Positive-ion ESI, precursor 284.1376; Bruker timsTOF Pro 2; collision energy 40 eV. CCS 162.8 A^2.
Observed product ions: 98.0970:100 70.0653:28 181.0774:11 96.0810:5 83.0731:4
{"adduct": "[M+H]+", "formula": "C14H16F3N3", "groups": "tertiary amine; aniline nitrogen; nitrile; benzene ring; piperidine; trifluoromethyl", "smiles": "c1(C#N)ccc(C(F)(F)F)c(NC2CCN(C)CC2)c1"}
